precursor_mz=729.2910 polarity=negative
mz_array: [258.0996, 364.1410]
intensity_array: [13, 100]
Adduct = [2M-H]-
Neutral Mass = 365.1488
Formula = C19H19N5O3
Fragments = 364.1410 C19H18N5O3-; 258.0996 C12H12N5O2-
Smiles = c1(CN2CCC(NC(=O)c3ccc4[nH]nnc4c3)C2=O)ccc(OC)cc1
Name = N-{1-[(4-methoxyphenyl)methyl]-2-oxopyrrolidin-3-yl}-1H-1,2,3-benzotriazole-5-carboxamide
Instrument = Bruker timsTOF Pro 2
Collision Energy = 20/40/60 eV combined
Ccs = 262.4
